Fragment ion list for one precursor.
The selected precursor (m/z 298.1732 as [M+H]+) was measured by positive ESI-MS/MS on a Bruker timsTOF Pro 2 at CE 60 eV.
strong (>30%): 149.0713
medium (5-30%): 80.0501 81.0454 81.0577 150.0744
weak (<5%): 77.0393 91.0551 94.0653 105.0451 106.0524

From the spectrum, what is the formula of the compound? C15H21F2N3O
What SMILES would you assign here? Cn1nc(C(=O)NC2CCC(C(F)F)CC2)cc1C1CC1
